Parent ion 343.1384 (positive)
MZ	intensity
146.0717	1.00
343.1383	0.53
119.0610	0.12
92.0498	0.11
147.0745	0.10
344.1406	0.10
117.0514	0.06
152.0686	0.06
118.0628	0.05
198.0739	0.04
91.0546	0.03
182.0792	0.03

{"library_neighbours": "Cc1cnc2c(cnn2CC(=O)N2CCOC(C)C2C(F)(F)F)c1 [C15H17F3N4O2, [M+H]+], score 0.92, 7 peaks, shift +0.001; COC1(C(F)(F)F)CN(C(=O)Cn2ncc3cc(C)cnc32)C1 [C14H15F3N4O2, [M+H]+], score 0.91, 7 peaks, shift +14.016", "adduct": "[M+H]+", "candidate_formulas": "C15H17F3N4O2 (+2.2 ppm), C11H24FN4O3PS (+6.0 ppm), C11H24Cl2N6O2 (-7.8 ppm); 68 CHNOPSFCl formulas within 10 ppm", "formula": "C15H17F3N4O2", "fragments": "198.0739 C7H11F3NO2+, 152.0686 C6H9F3N+, 146.0717 C8H8N3+, 92.0498 C6H6N+", "rdbe": "8", "smiles": "Cc1cnc2c(cnn2CC(=O)N(CC(F)(F)F)C2CCOC2)c1", "instrument": "Bruker timsTOF Pro 2", "collision_energy": "stepped 20/40/60 eV", "ccs": "172.2"}
